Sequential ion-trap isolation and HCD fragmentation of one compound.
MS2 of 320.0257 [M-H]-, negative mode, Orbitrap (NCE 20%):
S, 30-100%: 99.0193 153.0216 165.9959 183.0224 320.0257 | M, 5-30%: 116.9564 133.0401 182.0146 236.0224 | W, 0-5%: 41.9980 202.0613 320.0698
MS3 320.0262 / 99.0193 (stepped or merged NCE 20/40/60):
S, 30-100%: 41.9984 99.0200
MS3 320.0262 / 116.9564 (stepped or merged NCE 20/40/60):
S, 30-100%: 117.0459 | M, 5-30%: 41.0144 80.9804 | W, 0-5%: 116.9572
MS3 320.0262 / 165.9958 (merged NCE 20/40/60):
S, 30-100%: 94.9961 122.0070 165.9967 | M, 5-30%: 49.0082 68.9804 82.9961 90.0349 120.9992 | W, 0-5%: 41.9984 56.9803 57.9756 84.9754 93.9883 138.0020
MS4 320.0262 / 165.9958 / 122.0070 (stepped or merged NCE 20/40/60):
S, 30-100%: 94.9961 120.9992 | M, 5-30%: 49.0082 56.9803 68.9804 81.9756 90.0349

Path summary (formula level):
C14H11ClN3O2S-, minus C11H8ClNS gives C3H3N2O2-
C14H11ClN3O2S-, minus C7H7ClN2 gives C7H4NO2S-, minus CO2 gives C6H4NS-
- Molecular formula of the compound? C14H12ClN3O2S
- Proposed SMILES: O=C(CNC(=O)c1cccs1)NN=Cc1cccc(Cl)c1
- Proposed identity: N-{2-[2-(3-chlorobenzylidene)hydrazino]-2-oxoethyl}-2-thiophenecarboxamide
